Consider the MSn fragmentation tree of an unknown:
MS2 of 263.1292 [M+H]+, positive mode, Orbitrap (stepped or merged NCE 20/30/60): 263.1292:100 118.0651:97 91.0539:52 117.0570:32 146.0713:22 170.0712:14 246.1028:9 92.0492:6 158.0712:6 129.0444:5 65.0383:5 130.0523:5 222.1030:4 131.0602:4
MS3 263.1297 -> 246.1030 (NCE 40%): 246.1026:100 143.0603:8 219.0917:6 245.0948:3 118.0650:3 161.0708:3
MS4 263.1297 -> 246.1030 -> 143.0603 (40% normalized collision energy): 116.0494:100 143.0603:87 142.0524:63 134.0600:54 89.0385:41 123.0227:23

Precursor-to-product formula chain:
C16H15N4+ -(H3N)-> C16H12N3+ -(C7H5N)-> C9H7N2+
- MolecularFormula: C16H14N4
- Assigned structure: c1cncc(C2CC2Nc2ncnc3ccccc23)c1
